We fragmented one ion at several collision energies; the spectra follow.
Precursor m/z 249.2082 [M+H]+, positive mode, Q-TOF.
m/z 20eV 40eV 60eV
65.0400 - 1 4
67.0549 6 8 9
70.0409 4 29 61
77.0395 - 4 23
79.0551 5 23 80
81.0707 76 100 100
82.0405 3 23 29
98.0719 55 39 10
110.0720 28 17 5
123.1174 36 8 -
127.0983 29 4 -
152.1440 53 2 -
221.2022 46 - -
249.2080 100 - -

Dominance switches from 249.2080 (C14H25N4+) to 81.0707 (C6H9+) across the collision energy range.
Question: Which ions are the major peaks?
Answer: 152.1440 C10H18N+, 127.0983 C5H11N4+, 123.1174 C9H15+, 110.0720 C5H8N3+, 98.0719 C4H8N3+, 82.0405 C3H4N3+, 81.0707 C6H9+, 79.0551 C6H7+
Question: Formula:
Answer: C14H24N4
Question: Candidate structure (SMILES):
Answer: CCn1nncc1CNC1CC2(CCCCC2)C1
